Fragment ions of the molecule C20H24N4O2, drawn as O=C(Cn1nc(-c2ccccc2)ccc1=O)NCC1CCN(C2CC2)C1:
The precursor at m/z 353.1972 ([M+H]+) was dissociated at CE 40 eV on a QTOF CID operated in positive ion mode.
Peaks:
+++ [>30%] | 185.072 [C11H9N2O+]
++ [5-30%] | 157.077 [C10H9N2+] 213.066 [C12H9N2O2+] 215.082 [C12H11N2O2+]
+ [<5%] | 124.113 [C8H14N+] 130.066 141.140 [C8H17N2+] 157.066 353.199 [C20H25N4O2+]
